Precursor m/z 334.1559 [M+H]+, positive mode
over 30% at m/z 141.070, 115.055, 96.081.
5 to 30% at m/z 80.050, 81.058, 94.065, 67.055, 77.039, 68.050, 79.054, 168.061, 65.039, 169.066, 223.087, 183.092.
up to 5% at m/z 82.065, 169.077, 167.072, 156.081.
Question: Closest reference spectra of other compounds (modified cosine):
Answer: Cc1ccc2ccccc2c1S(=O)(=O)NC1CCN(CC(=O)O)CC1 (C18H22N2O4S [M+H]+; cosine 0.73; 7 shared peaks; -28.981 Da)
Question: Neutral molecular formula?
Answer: C20H19N3O2
Question: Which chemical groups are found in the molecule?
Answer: tertiary amine, benzene ring, piperidine, pyrrolidine
Question: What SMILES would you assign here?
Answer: c1ccc(Oc2cccc(-c3noc(C45CCN(CC4)C5)n3)c2)cc1
Question: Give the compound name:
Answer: 4-[3-(3-phenoxyphenyl)-1,2,4-oxadiazol-5-yl]-1-azabicyclo[2.2.1]heptane
Question: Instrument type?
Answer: Bruker timsTOF Pro 2
Question: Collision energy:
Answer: 60 eV
Question: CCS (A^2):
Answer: 197.3
